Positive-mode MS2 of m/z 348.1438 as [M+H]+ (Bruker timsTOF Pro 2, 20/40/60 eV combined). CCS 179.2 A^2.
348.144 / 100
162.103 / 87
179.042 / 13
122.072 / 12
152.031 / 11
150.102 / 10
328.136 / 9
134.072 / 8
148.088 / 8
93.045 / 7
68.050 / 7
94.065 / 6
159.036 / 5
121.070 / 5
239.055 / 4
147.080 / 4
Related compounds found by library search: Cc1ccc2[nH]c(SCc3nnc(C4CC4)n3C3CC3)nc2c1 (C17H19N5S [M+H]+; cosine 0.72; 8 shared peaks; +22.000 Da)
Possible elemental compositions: C9H23FN5O6P (-1.4 ppm), C17H16F3N5 (+2.1 ppm), C11H27ClFN5S2 (-4.4 ppm), C11H18F5N5O2 (-4.4 ppm); 65 CHNOPSFCl formulas within 10 ppm
Empirical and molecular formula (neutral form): C17H16F3N5
Precursor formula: C17H17F3N5+
Structure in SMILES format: N#Cc1ccc(C(F)(F)F)c(NCc2nnc(C3CC3)n2C2CC2)c1
